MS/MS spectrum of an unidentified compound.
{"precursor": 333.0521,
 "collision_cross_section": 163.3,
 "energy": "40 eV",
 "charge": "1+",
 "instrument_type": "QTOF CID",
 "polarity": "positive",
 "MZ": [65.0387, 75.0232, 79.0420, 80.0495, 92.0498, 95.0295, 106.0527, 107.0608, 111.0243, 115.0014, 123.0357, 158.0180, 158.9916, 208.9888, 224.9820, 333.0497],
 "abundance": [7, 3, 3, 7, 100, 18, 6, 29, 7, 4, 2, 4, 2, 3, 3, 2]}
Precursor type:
[M+H]+
Neutral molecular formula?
C13H11F3N2O3S
Report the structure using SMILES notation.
O=S(=O)(NCc1ccccn1)c1ccccc1OC(F)(F)F
